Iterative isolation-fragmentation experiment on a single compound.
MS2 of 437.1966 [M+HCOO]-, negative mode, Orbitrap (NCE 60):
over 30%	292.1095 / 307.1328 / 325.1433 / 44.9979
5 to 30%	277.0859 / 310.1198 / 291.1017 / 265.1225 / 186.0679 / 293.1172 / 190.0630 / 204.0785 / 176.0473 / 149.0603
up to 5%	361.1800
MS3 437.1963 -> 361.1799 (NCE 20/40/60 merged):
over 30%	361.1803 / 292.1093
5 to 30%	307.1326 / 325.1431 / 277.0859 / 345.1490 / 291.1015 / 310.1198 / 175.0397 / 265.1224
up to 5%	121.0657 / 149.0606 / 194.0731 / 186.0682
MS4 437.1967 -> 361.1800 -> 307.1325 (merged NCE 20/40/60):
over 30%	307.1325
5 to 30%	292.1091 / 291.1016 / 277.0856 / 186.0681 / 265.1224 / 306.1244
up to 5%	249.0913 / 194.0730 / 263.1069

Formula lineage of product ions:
C23H30FO7- -(C2H4O3)-> C21H26FO4- -(CH7FO)-> C20H19O3-
Q: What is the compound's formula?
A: C22H29FO5
Q: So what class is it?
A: Steroids and steroid derivatives / Hydroxysteroids
Q: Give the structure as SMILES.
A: CC1CC2C3CCC4=CC(=O)C=CC4(C)C3(F)C(O)CC2(C)C1(O)C(=O)CO
